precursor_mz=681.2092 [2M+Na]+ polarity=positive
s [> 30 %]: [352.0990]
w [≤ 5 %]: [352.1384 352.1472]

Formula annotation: C15H20FNO4S. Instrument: Bruker timsTOF Pro 2. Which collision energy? 20 eV. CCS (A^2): 268.7.
